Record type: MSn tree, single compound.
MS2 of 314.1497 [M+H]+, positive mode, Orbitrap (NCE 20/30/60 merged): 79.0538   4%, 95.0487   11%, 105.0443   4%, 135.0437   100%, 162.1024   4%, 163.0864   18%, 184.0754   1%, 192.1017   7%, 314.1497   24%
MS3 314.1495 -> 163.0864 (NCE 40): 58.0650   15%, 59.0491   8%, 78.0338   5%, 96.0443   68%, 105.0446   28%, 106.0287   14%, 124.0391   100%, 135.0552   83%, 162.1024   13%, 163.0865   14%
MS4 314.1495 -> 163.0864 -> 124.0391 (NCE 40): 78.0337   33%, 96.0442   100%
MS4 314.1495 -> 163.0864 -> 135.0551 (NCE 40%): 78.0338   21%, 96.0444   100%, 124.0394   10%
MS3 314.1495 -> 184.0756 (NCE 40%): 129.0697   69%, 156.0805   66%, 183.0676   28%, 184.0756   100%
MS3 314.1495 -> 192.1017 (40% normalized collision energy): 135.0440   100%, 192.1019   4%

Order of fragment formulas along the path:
C17H20N3O3+ -(C8H9NO2)-> C9H11N2O+ -(C2H4)-> C7H7N2O+
C17H20N3O3+ -(C6H6N2O)-> C11H14NO2+
- Formula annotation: C17H19N3O3
- Elucidated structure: COc1ccccc1C(=O)NCCCNC(=O)c1ccccn1
